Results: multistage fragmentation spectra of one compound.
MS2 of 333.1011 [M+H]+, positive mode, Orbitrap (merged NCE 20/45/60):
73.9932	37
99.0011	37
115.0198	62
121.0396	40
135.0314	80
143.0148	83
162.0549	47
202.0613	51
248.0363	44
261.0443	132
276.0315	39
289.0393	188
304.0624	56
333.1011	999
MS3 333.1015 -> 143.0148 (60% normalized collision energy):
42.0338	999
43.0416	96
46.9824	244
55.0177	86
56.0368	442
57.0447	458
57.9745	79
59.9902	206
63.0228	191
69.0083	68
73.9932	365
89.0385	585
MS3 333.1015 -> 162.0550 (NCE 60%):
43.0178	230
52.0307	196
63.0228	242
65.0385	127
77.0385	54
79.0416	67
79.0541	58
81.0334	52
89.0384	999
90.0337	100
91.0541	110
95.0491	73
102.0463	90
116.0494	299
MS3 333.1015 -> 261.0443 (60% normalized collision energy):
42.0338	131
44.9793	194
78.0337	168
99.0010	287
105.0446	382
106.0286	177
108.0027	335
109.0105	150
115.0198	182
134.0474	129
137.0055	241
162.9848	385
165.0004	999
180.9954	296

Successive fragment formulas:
C15H17N4O3S+ -(C4H8O)-> C11H9N4O2S+
Proposed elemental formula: C15H16N4O3S. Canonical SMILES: CCOc1cccc(-c2nn3c(=O)c(C)nnc3s2)c1OCC.
